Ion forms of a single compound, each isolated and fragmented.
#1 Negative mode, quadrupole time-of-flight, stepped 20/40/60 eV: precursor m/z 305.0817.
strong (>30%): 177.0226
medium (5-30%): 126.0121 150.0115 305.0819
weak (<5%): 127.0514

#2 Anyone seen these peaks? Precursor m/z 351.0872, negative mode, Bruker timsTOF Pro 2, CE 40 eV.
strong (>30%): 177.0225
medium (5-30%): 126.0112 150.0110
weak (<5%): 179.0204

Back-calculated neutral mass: 306.0890 from 305.0817 as [M-H]-, 306.0890 from 351.0872 as [M+HCOO]-.
Which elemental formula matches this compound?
C14H15ClN4O2
Major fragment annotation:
from the [M-H]- precursor, 177.0226 C9H6ClN2-
Candidate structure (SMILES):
CC(=O)NCCNC(=O)c1cnn(-c2ccc(Cl)cc2)c1
